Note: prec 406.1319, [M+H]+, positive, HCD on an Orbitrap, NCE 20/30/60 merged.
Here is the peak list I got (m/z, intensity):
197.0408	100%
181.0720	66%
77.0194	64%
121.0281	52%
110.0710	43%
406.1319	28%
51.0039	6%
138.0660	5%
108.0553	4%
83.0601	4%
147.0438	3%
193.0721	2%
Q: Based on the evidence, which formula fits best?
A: C18H17F2N5O4
Q: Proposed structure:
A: N1C(=O)NC(=O)C1(CNC(=O)c1ccc(OC2CC2(F)F)cc1)c1nccn1C
